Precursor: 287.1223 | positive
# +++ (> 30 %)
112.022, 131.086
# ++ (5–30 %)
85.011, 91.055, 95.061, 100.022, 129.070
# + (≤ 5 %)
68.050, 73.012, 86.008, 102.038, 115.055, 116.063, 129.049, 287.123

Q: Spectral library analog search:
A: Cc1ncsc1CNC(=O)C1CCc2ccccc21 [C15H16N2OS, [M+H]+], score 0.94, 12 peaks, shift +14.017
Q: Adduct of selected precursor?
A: [M+H]+
Q: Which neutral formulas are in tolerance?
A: C14H23O2PS (-2.1 ppm), C10H17F3N2O4 (+3.4 ppm), C16H18N2OS (+3.6 ppm), C18H16F2O (-6.6 ppm); 32 CHNOPSFCl formulas within 10 ppm
Q: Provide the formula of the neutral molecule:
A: C16H18N2OS
Q: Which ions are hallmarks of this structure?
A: 91.055 = benzyl/tropylium
Q: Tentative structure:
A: O=C(NCc1scnc1C)C1CCc2ccccc2C1
Q: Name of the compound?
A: N-[(4-methyl-1,3-thiazol-5-yl)methyl]-1,2,3,4-tetrahydronaphthalene-2-carboxamide
Q: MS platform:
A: Bruker timsTOF Pro 2
Q: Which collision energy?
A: 40 eV
Q: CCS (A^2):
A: 165.9
